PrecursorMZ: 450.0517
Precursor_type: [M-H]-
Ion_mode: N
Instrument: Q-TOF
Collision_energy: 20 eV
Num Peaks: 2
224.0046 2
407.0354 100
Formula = C18H13ClF3N7S
Precursor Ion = C18H12ClF3N7S-
Smiles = Cn1c(SCc2nnnn2-c2ccc(C(F)(F)F)cc2)nnc1-c1ccccc1Cl
